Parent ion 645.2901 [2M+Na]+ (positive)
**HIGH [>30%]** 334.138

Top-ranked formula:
C15H17N7O
MS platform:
Bruker timsTOF Pro 2
CE:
stepped 20/40/60 eV
CCS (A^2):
256.6
